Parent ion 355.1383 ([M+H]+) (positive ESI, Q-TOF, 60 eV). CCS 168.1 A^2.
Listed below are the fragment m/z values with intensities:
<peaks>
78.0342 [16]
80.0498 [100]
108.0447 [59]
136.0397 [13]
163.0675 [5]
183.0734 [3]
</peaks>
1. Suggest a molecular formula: C16H17F3N4O2
2. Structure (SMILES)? O=C(Cn1ccccc1=O)NCC1CCc2nc(C(F)(F)F)cn2C1
